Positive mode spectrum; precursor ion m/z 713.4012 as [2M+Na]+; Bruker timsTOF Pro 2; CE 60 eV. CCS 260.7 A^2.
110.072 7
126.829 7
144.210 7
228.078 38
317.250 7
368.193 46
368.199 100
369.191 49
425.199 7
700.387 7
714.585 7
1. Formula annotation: C19H27N3O3
2. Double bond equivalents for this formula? 8
3. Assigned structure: CNC(=O)c1cccc(CCNC(=O)NC2CCOC(C3CC3)C2)c1
4. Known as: 3-(2-{[(2-cyclopropyloxan-4-yl)carbamoyl]amino}ethyl)-N-methylbenzamide
